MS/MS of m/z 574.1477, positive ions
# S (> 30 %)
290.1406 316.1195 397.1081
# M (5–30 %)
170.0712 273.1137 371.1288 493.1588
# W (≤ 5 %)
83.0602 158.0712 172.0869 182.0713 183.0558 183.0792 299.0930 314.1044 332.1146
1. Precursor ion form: [M+H]+
2. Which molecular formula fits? C25H22F3N7O4S
3. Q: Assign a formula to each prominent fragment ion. 493.1588 C25H20F3N6O2+, 332.1146 C18H14N5O2+, 273.1137 C17H13N4+, 172.0869 C10H10N3+, 170.0712 C10H8N3+
4. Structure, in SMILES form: CN(c1ccc(NC(=O)Nc2ccc(OC(F)(F)F)cc2)cc1)c1ccnc(Nc2cccc(S(N)(=O)=O)c2)n1
5. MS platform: Orbitrap ID-X
6. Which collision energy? 45% (normalized)
